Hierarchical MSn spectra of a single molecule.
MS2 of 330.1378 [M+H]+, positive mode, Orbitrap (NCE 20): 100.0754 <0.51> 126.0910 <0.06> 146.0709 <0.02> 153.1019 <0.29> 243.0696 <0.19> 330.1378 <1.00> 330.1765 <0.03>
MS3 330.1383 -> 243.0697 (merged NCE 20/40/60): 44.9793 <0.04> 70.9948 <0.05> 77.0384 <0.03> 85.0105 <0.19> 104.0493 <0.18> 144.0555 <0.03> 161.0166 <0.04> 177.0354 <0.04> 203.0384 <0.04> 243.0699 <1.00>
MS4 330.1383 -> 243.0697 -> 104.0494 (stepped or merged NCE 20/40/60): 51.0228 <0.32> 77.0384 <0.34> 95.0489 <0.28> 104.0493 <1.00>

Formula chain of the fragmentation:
C16H20N5OS+ -(C4H9NO)-> C12H11N4S+
{"formula": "C16H19N5OS", "smiles": "c1ccc(-c2nnc3sc(CCCN4CCOCC4)nn23)cc1"}
